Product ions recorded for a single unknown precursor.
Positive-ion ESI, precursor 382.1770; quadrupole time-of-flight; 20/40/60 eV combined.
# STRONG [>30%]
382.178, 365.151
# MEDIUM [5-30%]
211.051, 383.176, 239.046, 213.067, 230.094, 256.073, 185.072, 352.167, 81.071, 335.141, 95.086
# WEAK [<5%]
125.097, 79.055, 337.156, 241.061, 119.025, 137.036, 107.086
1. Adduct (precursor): [M+H]+
2. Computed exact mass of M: 381.1689
3. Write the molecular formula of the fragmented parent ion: C21H24N3O4+
4. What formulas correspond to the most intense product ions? 365.151 C21H21N2O4+; 239.046 C13H7N2O3+; 230.094 C12H12N3O2+; 213.067 C12H9N2O2+; 211.051 C12H7N2O2+
5. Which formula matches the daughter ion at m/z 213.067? C12H9N2O2+
6. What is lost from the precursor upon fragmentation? H3N (ammonia) to 365.151
7. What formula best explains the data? C21H23N3O4
8. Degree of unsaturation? 12
9. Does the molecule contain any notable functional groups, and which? amide, benzene ring, pyridine
10. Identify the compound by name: N-[6-(3-carbamoylphenoxy)pyridin-3-yl]-4-cyclopropyloxane-4-carboxamide
11. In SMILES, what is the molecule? NC(=O)c1cccc(Oc2ccc(NC(=O)C3(C4CC4)CCOCC3)cn2)c1
